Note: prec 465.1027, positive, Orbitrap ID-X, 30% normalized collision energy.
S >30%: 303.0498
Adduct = [M+H]+
Candidate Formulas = C21H20O12 (-0.1 ppm), C11H24ClF3N4O8S (-0.3 ppm), C17H24F4O6S2 (+0.8 ppm), C18H21FO13 (-2.6 ppm), C13H25Cl2F3N2O8 (+3.1 ppm); 204 CHNOPSFCl formulas within 5 ppm
Formula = C21H20O12
Precursor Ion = C21H21O12+
Fragments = 303.0498 C15H11O7+
Rdbe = 12
Smiles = O=c1c(O)c(-c2ccc(O)c(O)c2)oc2cc(OC3OC(CO)C(O)C(O)C3O)cc(O)c12
Name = Quercimeritrin
Reported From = Salix purpurea, Salix pentandroides and others
